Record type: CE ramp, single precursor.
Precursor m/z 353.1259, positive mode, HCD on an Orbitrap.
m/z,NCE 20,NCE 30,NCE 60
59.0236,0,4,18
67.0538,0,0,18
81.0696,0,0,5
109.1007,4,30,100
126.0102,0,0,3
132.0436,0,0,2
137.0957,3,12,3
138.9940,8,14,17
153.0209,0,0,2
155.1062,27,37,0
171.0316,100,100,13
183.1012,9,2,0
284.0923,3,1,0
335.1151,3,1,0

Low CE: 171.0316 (C7H8ClN2O+) most intense. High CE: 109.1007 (C8H13+) most intense.
By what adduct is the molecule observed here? [M+H]+. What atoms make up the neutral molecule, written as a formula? C17H21ClN2O4. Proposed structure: c1cccc(Cl)c1C(=O)NNC(=O)C1CCC(C)(C(=O)O)C1(C)C. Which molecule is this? 3-{[2-(2-chlorobenzoyl)hydrazino]carbonyl}-1,2,2-trimethylcyclopentanecarboxylic acid.
